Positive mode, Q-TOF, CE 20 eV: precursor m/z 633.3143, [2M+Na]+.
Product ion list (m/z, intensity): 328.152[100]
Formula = C17H23NO4
